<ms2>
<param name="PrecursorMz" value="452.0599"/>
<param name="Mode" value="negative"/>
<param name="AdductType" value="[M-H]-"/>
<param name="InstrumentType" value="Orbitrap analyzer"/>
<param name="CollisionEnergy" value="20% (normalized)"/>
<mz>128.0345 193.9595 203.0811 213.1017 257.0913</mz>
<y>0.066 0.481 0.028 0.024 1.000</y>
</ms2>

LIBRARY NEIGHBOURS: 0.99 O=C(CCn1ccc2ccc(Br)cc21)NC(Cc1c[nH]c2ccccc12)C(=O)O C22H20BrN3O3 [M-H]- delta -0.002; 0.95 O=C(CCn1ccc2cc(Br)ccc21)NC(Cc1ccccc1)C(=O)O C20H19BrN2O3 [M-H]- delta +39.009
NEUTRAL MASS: 453.0688
FORMULA: C22H20BrN3O3
GROUPS: carboxylic acid, amide, benzene ring, indole, aryl bromide
SMILES: O=C(CCn1ccc2c(Br)cccc21)NC(Cc1c[nH]c2ccccc12)C(=O)O
